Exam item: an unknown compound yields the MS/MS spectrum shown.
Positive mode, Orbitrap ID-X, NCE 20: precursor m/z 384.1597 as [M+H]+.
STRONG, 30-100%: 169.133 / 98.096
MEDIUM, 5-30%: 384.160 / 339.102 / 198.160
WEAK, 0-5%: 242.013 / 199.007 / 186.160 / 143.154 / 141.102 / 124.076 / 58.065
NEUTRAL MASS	383.1531
NEUTRAL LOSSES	C2H7N (dimethylamine or ethylamine) to 339.102
FORMULA	C19H27Cl2N3O
SMILES	c1cc(Cl)cc(Cl)c1C1CC1CNC(=O)N1CCC(CN(C)C)CC1
